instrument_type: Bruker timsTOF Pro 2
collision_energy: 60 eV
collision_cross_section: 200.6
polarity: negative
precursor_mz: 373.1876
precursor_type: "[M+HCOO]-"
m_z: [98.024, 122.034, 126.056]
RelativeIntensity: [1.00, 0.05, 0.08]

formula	C18H24N4O2
smiles	C(O)C1(NC(=O)Nc2cnn(-c3cc(C)ccc3C)c2C)CCC1
